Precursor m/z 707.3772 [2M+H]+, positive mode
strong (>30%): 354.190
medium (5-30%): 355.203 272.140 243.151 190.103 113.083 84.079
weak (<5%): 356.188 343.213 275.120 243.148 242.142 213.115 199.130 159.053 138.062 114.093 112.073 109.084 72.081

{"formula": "C19H23N5O2", "fragments": "272.140 C15H18N3O2+, 114.093 C6H12NO+, 84.079 C5H10N+", "groups": "tertiary amine; benzene ring; morpholine; imidazole", "smiles": "C1C(C)OC(c2nc(-c3cccc(Cn4ccnc4C)c3)no2)CN1C", "instrument": "Bruker timsTOF Pro 2", "collision_energy": "60 eV", "ccs": "259.5"}
